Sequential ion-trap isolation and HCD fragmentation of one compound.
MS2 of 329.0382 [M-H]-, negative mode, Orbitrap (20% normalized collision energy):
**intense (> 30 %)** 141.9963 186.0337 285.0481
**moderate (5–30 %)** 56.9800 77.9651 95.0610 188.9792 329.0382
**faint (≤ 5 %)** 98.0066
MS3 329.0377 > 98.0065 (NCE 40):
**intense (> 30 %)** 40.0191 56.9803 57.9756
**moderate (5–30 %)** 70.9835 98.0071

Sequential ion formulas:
C11H13N4O4S2- -(C7H9N3O4S)-> C4H4NS-
Which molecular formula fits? C11H14N4O4S2. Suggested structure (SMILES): Cc1n[nH]c(C)c1S(=O)(=O)NCCc1nc(C(=O)O)cs1.
